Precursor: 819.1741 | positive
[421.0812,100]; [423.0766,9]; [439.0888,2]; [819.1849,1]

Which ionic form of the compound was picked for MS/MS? [2M+Na]+
What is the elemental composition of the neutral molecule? C18H17F3N2O3S
Write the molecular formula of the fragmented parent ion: C36H34F6N4NaO6S2+
Instrument: Bruker timsTOF Pro 2
Energy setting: 20 eV
CCS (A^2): 262.3
